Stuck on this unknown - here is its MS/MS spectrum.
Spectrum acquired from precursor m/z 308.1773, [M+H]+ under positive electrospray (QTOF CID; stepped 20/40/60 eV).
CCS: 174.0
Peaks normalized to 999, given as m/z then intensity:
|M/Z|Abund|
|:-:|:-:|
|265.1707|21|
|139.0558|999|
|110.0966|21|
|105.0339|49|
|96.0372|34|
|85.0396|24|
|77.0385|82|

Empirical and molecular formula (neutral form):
C16H22FN3O2
Proposed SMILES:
COc1ccc(CNC(=O)N2CC(N)C3(CCC3)C2)cc1F
Putative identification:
8-amino-N-[(3-fluoro-4-methoxyphenyl)methyl]-6-azaspiro[3.4]octane-6-carboxamide
